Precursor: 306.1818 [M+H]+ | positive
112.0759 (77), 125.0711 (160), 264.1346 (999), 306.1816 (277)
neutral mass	305.1739
formula	C16H23N3O3
groups	amide; lactam; pyridine
smiles	CCCOc1cc(CNC(=O)C2CC(C)CC(=O)N2)ccn1
instrument	Bruker timsTOF Pro 2
collision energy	20 eV
ccs	177.2
